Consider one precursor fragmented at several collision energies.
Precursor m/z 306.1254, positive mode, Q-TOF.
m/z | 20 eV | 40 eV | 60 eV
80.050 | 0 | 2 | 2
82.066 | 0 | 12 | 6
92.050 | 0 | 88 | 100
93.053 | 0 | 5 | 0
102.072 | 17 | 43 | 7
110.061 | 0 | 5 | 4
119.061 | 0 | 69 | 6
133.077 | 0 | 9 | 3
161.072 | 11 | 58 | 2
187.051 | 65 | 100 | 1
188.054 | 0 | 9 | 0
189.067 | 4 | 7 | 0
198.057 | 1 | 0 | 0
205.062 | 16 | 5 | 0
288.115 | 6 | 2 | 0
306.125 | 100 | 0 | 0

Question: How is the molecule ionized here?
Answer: [M+H]+
Question: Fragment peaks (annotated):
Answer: 102.072 C5H9FN+, 82.066 C5H8N+
Question: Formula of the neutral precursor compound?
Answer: C15H16FN3O3
Question: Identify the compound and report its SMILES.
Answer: c1(=O)c(C(=O)N2CC(F)CC2CO)cnc2cc(C)ccn12
Question: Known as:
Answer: 3-[(2S,4S)-4-fluoro-2-(hydroxymethyl)pyrrolidine-1-carbonyl]-8-methyl-4H-pyrido[1,2-a]pyrimidin-4-one
